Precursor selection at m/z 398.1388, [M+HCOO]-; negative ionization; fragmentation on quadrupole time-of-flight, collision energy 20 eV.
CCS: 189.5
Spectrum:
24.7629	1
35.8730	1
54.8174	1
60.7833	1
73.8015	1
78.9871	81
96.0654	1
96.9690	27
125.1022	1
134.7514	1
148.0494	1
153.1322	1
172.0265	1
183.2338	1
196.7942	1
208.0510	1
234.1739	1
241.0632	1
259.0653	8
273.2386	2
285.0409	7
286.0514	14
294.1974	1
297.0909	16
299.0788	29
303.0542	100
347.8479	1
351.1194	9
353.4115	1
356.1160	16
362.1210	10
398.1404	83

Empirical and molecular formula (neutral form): C16H23N3O4S
Suggested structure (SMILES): Cc1ccccc1N(CC(=O)N1CCC(C(N)=O)CC1)S(C)(=O)=O
